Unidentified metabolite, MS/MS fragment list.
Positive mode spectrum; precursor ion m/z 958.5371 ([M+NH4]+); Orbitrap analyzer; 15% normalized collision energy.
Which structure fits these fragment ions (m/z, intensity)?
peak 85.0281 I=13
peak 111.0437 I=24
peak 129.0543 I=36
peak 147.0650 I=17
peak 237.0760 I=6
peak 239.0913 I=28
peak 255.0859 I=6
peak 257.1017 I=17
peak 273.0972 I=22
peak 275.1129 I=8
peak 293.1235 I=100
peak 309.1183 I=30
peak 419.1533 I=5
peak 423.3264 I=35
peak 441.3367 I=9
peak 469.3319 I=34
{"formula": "C48H76O18", "smiles": "CC1CCC2(C(=O)O)CCC3(C(=O)O)C(=CCC4C5(C)CCC(OC6OC(CO)C(O)C(OC7OC(C)C(OC8OC(C)C(O)C(O)C8O)C(O)C7O)C6O)C(C)(C)C5CCC43C)C2C1C"}
